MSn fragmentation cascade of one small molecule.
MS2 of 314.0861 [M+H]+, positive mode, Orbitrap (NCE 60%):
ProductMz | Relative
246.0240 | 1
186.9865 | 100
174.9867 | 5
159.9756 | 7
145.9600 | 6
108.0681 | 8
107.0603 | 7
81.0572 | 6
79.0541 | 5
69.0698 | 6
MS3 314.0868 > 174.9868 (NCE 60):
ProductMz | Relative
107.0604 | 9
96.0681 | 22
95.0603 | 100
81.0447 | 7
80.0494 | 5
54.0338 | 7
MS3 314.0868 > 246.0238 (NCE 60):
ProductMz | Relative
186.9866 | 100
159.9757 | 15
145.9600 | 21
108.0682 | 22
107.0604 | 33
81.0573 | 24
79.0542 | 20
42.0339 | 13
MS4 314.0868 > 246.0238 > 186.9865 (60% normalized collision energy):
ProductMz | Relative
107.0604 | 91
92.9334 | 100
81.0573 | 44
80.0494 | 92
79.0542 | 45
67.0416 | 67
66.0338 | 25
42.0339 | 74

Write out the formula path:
C13H21BrN3O+ -(C8H13NO)-> C5H8BrN2+
C13H21BrN3O+ -(C5H8)-> C8H13BrN3O+ -(C2H5NO)-> C6H8BrN2+
So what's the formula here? C13H20BrN3O. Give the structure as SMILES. Cc1nn(CC(=O)N(C)C2CCCC2)c(C)c1Br.
